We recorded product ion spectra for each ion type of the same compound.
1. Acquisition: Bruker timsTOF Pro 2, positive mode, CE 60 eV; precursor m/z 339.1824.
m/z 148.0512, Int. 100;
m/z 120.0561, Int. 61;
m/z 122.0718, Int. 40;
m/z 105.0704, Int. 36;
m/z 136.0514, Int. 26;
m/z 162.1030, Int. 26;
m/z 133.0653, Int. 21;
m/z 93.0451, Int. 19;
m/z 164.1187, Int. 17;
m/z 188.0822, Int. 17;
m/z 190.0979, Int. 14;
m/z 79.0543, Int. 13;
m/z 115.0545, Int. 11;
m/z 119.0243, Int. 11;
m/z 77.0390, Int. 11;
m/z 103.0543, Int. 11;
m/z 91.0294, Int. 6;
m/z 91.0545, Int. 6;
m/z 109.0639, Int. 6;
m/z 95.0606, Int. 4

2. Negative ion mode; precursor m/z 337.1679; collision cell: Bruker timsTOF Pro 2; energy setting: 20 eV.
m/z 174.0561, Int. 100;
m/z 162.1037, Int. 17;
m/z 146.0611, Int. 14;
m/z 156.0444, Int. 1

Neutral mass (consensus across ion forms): 338.1751 from 339.1824 as [M+H]+; 338.1752 from 337.1679 as [M-H]-
Candidate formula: C19H22N4O2. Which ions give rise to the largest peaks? from the [M+H]+ precursor, 148.0512 C7H6N3O+, 136.0514 C6H6N3O+, 122.0718 C6H8N3+, 120.0561 C6H6N3+, 105.0704 C8H9+. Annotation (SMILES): O=C(Nc1cccnc1N1CCCC1)NC1c2ccccc2CC1O. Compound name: 3-[(1R,2S)-2-hydroxy-2,3-dihydro-1H-inden-1-yl]-1-[2-(pyrrolidin-1-yl)pyridin-3-yl]urea.
